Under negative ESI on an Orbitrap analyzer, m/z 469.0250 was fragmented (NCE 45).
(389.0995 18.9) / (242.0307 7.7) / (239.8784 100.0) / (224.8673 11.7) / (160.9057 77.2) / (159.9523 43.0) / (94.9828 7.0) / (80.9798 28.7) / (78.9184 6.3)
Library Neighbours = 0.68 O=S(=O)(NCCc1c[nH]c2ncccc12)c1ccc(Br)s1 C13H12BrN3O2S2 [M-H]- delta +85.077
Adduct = [M-H]-
Formula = C19H23BrN2O3S2
Fragments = 239.8784 C4H3BrNO2S2-, 160.9057 C4H2BrS-, 159.9523 C4H2NO2S2-
Diagnostic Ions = 78.9184 = bromide
Groups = amide; sulfonamide; benzene ring; piperidine; thiophene; aryl bromide
Smiles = Cc1ccccc1CNC(=O)C1(C)CCN(S(=O)(=O)c2ccc(Br)s2)CC1
Name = 1-[(5-BROMOTHIOPHEN-2-YL)SULFONYL]-4-METHYL-N-[(2-METHYLPHENYL)METHYL]PIPERIDINE-4-CARBOXAMIDE
